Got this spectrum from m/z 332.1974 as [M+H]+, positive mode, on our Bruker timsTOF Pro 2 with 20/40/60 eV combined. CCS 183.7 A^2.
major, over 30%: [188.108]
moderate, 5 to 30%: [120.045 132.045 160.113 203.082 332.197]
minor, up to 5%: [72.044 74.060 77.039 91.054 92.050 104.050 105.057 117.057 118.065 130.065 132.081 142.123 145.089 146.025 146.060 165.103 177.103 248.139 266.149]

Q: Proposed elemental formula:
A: C18H25N3O3
Q: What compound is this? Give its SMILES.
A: COC1CC(C(N)=O)N(C(=O)c2ccc(N3CCCCC3)cc2)C1
Q: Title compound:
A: (2S,4S)-4-methoxy-1-[4-(piperidin-1-yl)benzoyl]pyrrolidine-2-carboxamide
